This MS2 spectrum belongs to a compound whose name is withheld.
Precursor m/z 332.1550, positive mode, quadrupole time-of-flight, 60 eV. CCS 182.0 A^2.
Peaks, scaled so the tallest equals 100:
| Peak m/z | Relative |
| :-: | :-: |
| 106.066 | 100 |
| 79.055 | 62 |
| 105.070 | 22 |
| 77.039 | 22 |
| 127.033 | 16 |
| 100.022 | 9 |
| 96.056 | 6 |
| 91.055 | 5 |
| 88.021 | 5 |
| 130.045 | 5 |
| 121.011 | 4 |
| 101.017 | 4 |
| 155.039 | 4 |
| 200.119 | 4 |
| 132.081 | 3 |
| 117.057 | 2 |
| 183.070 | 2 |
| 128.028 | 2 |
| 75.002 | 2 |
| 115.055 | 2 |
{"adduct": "[M+H]+", "formula": "C16H21N5OS", "name": "2-[4-(3-ethyl-1,2,4-thiadiazol-5-yl)piperazin-1-yl]-2-phenylacetamide", "smiles": "CCc1nsc(N2CCN(C(C(N)=O)c3ccccc3)CC2)n1"}
